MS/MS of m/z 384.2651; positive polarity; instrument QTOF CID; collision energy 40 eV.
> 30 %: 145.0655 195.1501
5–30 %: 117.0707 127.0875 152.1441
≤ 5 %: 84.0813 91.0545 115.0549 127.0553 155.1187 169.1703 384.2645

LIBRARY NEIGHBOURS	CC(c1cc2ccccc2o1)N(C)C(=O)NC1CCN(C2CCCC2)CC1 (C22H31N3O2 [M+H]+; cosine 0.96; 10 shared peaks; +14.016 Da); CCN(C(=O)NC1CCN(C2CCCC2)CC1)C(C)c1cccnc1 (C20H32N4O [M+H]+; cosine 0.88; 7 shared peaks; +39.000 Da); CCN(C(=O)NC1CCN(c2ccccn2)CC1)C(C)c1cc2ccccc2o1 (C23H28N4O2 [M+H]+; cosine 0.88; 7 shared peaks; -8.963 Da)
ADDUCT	[M+H]+
NEUTRAL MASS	383.2573
FORMULA	C23H33N3O2
PRECURSOR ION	C23H34N3O2+
FRAGMENTS	195.1501 C11H19N2O+, 152.1441 C10H18N+, 145.0655 C10H9O+
SMILES	CCN(C(=O)NC1CCN(C2CCCC2)CC1)C(C)c1cc2ccccc2o1
